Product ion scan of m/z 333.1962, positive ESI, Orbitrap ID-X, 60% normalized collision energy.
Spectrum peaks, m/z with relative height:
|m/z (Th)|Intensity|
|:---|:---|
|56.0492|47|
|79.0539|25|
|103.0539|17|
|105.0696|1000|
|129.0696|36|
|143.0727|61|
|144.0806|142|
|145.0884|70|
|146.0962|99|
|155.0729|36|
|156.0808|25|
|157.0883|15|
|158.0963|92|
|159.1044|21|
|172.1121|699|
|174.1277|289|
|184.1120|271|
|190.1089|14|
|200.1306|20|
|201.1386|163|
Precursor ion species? [M+H]+
Give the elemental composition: C22H24N2O
Annotated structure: n1(CC)cc2c3c(cccc31)CN(C(=O)Cc1ccccc1C)CC2
Which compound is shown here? 1-(1-ETHYL-1,3,4,6-TETRAHYDRO-5H-AZEPINO[5,4,3-CD]INDOL-5-YL)-2-(2-METHYLPHENYL)-1-ETHANONE
